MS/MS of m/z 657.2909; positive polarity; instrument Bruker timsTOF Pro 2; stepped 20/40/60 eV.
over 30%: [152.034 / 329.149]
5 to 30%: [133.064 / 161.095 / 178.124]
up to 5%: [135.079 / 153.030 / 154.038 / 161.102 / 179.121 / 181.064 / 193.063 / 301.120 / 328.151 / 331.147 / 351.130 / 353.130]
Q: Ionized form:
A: [2M+H]+
Q: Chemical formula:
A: C18H20N2O4
Q: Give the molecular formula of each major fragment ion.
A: 329.149 C18H21N2O4+, 178.124 C11H16NO+, 161.095 C11H13O+, 152.034 C7H6NO3+, 133.064 C9H9O+
Q: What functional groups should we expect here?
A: amide, methoxy, benzene ring, pyridine
Q: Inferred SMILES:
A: C1C(NC(=O)c2c[nH]c(=O)cc2OC)C1c1ccc(OCC)cc1
